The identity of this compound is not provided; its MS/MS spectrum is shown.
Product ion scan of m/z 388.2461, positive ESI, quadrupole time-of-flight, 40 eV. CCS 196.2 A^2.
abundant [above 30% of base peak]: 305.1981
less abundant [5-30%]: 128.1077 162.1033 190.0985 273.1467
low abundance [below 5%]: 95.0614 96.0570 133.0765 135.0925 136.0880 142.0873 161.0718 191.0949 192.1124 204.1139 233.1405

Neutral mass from [M+H]+: 388.2461 - 1.0073 = 387.2388 Da.
Candidates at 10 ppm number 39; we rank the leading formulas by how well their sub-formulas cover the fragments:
C19H29N7O2 +1.4 ppm, 100%
C16H30FN7O3 -1.5 ppm, 100%
C17H34N5O3P -2.8 ppm, 96%
C19H34FN3O2S +8.4 ppm, 95%
C23H33NO4 -5.5 ppm, 93%
Fragment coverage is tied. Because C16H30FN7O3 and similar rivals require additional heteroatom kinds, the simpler C19H29N7O2 is chosen (+1.4 ppm; RDBE 9).
Here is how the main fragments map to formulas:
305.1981 C16H25N4O2+, loss of C3H5N3
273.1467 C13H17N6O+, loss of C6H13NO
233.1405 C12H17N4O+, loss of C7H13N3O
204.1139 C11H14N3O+, loss of C8H16N4O
192.1124 C10H14N3O+, loss of C9H16N4O
190.0985 C10H12N3O+, loss of C9H18N4O
162.1033 C9H12N3+, loss of C10H18N4O2
128.1077 C7H14NO+, loss of C12H16N6O
95.0614 C5H7N2+, loss of C14H23N5O2
Spectrum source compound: c1nn(C)cc1C1CN(Cc2ncnn2C)CC1C(=O)N1CCOCC1(C)C, C19H29N7O2.
